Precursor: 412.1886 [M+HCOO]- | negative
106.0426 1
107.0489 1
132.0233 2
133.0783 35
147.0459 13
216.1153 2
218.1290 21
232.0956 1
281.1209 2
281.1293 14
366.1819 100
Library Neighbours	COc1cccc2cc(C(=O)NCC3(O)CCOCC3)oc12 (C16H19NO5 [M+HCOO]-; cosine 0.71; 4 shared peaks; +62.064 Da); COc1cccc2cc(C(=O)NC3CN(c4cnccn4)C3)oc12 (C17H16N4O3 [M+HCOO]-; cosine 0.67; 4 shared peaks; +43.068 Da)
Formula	C21H25N3O3
Fragments	366.1819 C21H24N3O3-; 281.1293 C17H17N2O2-; 218.1290 C12H16N3O-; 147.0459 C9H7O2-; 133.0783 C8H9N2-
Smiles	c1cc2c(cc1NC(=O)CC(C)N)N(C(=O)Cc1cccc(OC)c1)CC2
Name	3-amino-N-{1-[2-(3-methoxyphenyl)acetyl]-2,3-dihydro-1H-indol-6-yl}butanamide
Instrument	Bruker timsTOF Pro 2
Collision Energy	stepped 20/40/60 eV
Ccs	196.7
